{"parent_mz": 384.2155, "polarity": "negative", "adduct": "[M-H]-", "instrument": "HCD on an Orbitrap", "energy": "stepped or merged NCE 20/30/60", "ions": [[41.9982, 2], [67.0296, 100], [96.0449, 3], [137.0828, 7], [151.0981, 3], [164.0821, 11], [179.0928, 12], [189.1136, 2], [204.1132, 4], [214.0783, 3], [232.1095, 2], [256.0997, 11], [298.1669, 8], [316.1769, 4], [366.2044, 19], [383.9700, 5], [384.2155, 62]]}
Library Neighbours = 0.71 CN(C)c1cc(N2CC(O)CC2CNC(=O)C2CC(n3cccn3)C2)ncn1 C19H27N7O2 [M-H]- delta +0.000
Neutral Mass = 385.2226
Formula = C19H27N7O2
Precursor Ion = C19H26N7O2-
Fragments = 366.2044 C19H24N7O-, 298.1669 C16H20N5O-, 179.0928 C8H11N4O-, 164.0821 C8H10N3O-, 67.0296 C3H3N2-
Smiles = CN(C)c1cc(N2CC(O)CC2CNC(=O)C2CC(n3ccnc3)C2)ncn1
